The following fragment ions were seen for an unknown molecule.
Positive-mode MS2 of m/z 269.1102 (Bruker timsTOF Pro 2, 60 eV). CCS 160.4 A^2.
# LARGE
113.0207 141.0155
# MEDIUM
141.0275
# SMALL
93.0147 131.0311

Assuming [M+H]+, subtracting the adduct gives 269.1102 - 1.0073 = 268.1029 Da for the neutral.
20 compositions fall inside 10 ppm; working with C13H14F2N2O2 (+2.2 ppm; RDBE 7).
The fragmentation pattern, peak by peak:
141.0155 C7H3F2O+, loss of C6H12N2O
113.0207 C6H3F2+, loss of C7H12N2O2
Cleavage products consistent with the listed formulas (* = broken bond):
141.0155 *C(=O)c1ccc(F)cc1F
113.0207 *c1ccc(F)cc1F
Output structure CC(=O)N1CCN(C(=O)c2ccc(F)cc2F)CC1, formula C13H14F2N2O2.
